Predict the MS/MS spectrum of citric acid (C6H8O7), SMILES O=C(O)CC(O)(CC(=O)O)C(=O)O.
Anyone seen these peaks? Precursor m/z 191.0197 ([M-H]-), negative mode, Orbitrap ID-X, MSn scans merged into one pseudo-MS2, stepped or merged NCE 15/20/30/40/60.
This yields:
111.0083,100
87.0082,48
67.0186,46
85.0290,30
191.0191,15
41.0030,9
129.0188,8
57.0340,8
44.9979,4
173.0087,2
